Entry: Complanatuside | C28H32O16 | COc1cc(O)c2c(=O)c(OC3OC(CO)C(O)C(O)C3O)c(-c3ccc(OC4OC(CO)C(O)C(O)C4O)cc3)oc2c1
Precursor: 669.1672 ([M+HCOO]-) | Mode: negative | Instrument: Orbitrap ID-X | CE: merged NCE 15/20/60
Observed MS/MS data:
```
• 93.034 = 3 <C6H5O->
• 165.019 = 17
• 240.042 = 4
• 243.065 = 3
• 255.029 = 6
• 256.037 = 3
• 271.060 = 24 <C15H11O5->
• 283.024 = 32
• 284.032 = 15
• 298.047 = 15 <C16H10O6->
• 299.055 = 43 <C16H11O6->
• 461.107 = 100 <C22H21O11->
```
